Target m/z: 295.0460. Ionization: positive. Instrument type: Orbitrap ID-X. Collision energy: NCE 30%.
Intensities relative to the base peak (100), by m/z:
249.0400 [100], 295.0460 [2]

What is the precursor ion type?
[M+H]+
Proposed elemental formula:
C11H10ClF3N2O2
Neutral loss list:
CH2O2 (formic acid (or H2O + CO)) to 249.0400
Structure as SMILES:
O=C(O)C1CCCN1c1ncc(C(F)(F)F)cc1Cl
